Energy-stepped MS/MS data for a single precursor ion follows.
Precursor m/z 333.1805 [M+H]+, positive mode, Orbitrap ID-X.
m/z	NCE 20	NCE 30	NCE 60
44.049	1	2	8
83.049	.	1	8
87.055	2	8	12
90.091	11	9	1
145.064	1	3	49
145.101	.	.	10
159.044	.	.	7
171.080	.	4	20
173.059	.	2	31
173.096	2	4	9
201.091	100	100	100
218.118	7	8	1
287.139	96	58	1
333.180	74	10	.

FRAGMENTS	287.139 C16H19N2O3+; 201.091 C13H13O2+; 173.059 C11H9O2+; 171.080 C12H11O+; 145.064 C10H9O+; 90.091 C4H12NO+; 87.055 C3H7N2O+
FORMULA	C18H24N2O4
SMILES	c1cc(C)cc2c1OC13CCCOC1C2NC(=O)N3CCOCC
